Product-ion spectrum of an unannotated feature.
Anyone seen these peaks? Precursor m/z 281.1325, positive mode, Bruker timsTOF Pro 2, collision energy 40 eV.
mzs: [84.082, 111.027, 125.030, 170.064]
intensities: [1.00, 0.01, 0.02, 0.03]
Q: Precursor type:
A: [M+H]+
Q: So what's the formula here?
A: C14H20N2O2S
Q: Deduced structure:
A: O=C(C1CCCCN1)N1CCOC(c2cccs2)C1
